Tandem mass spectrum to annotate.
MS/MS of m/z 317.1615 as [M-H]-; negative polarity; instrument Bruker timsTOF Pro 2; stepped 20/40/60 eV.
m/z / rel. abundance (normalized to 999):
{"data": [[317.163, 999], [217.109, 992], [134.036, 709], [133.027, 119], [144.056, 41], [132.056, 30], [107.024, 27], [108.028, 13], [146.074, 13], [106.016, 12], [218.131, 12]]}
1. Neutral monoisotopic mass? 318.1692
2. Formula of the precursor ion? C16H21N4O3-
3. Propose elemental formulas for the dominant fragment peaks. 217.109 C11H13N4O-; 144.056 C8H6N3-; 134.036 C6H4N3O-
4. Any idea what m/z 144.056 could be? C8H6N3-
5. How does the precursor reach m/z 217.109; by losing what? C5H8O2
6. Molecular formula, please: C16H22N4O3
7. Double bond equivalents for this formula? 8
8. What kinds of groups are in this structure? amide; alcohol; pyridine; piperidine; imidazole
9. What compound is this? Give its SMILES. [nH]1c(=O)n(C2CCN(C(=O)C(O)C(C)C)CC2)c2ncccc12
10. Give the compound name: 3-{1-[(2R)-2-hydroxy-3-methylbutanoyl]piperidin-4-yl}-1H,2H,3H-imidazo[4,5-b]pyridin-2-one
